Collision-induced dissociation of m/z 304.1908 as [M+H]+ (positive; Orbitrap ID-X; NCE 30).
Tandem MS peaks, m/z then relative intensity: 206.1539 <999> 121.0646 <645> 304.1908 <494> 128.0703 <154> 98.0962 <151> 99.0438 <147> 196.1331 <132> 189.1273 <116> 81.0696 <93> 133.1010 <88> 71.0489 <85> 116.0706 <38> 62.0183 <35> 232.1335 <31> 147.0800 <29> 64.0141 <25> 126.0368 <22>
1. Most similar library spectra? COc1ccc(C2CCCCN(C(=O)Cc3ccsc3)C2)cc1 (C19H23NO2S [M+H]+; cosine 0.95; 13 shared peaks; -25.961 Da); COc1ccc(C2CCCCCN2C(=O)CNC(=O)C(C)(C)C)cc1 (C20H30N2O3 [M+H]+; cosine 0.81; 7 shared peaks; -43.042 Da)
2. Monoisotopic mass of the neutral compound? 303.1834
3. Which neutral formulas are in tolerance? C18H25NO3 (+0.3 ppm), C8H23F2N7O3 (+1.6 ppm), C13H26ClN5O (+3.1 ppm); 8 CHNOPSFCl formulas within 5 ppm
4. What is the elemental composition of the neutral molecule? C18H25NO3
5. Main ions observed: 206.1539 C13H20NO+, 128.0703 C6H10NO2+, 121.0646 C8H9O+
6. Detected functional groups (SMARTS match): amide; methoxy; benzene ring
7. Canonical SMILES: COc1ccc(C2CCCCN(C(=O)C3CCOC3)C2)cc1
